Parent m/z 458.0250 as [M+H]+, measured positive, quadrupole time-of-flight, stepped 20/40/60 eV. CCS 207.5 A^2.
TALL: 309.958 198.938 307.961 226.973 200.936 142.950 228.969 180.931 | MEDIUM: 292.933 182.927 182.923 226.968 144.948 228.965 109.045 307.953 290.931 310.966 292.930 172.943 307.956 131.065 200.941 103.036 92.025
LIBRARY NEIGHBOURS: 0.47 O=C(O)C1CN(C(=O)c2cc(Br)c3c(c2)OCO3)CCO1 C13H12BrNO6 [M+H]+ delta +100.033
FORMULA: C16H19BrF3NO4S
FRAGMENTS: 307.961 C9H11BrNO4S+, 109.045 C7H6F+, 103.036 C5H5F2+
GROUPS: ester, sulfonamide, benzene ring, trifluoromethyl, aryl bromide
SMILES: O(CC)C(=O)c1ccc(S(=O)(=O)NC2CCCC(C(F)(F)F)C2)c(Br)c1
